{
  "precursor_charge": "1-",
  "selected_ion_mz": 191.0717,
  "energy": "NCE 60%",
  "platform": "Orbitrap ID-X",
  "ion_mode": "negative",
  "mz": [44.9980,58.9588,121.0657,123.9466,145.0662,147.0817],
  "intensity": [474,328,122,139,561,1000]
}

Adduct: [M-H]-
Neutral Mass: 192.0786
Precursor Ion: C11H11O3-
Fragments: 147.0817 C10H11O-; 145.0662 C10H9O-; 44.9980 CHO2-
Neutral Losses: CO2 (carbon dioxide) to 147.0817, CH2O2 (formic acid (or H2O + CO)) to 145.0662
Formula: C11H12O3
Rdbe: 6
Groups: carboxylic acid; benzene ring
Smiles: Cc1cc2c(cc1C)C(C(=O)O)CO2
